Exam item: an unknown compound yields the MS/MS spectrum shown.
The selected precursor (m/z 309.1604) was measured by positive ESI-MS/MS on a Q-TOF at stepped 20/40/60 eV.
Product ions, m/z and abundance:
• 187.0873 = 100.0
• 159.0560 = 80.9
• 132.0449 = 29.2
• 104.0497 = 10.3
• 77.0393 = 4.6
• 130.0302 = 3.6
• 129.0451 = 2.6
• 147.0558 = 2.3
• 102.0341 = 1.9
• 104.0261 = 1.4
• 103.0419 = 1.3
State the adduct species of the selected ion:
[M+H]+
Neutral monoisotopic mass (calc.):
308.1525
State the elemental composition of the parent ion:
C19H21N2O2+
m/z 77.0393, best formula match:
C6H5+
Which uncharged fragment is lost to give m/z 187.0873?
C8H10O
Composition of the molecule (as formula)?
C19H20N2O2
Structural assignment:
C(CCOc1ccc(C)c(C)c1)n1ncc2ccccc2c1=O
What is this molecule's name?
2-[3-(3,4-dimethylphenoxy)propyl]-1,2-dihydrophthalazin-1-one
